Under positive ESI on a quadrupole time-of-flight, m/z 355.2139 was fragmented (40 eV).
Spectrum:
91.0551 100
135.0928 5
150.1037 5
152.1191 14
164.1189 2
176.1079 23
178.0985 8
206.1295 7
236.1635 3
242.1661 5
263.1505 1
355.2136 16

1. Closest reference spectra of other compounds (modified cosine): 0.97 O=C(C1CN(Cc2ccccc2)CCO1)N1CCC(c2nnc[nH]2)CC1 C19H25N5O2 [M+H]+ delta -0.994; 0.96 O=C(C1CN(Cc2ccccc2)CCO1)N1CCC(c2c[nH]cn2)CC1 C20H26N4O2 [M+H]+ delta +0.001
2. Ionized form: [M+H]+
3. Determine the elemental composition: C20H26N4O2
4. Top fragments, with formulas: 206.1295 C11H16N3O+, 178.0985 C9H12N3O+, 176.1079 C11H14NO+, 152.1191 C8H14N3+, 150.1037 C8H12N3+, 135.0928 C8H11N2+, 91.0551 C7H7+
5. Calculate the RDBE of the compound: 10
6. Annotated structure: O=C(C1CN(Cc2ccccc2)CCO1)N1CCC(c2ccn[nH]2)CC1
7. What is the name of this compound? 4-benzyl-2-[4-(1H-pyrazol-5-yl)piperidine-1-carbonyl]morpholine
